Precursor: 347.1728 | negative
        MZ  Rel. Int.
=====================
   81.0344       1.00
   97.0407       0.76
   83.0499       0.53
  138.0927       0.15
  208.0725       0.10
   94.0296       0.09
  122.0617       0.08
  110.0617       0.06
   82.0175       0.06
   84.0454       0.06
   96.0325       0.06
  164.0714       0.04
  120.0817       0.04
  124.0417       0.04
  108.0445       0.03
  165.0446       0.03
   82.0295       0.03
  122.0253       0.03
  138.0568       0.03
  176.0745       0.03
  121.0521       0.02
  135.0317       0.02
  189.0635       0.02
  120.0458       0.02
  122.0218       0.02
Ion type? [M-H]-
From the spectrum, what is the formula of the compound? C17H24N4O4
Any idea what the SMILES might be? CCc1noc(CC)c1CC(=O)NC1COCC1Oc1cnn(C)c1
Proper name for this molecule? 2-(3,5-diethyl-1,2-oxazol-4-yl)-N-[(3S,4S)-4-[(1-methyl-1H-pyrazol-4-yl)oxy]oxolan-3-yl]acetamide
Instrument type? Bruker timsTOF Pro 2
CE: 40 eV
Collision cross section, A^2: 178.8
